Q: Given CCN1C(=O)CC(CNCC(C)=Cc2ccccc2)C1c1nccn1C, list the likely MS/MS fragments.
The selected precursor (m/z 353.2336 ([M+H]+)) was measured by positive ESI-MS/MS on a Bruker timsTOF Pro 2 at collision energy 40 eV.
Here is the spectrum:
131.0864 100, 91.0551 33, 149.0717 11, 129.0709 10, 116.0626 8, 121.0770 5, 83.0615 4, 115.0549 3
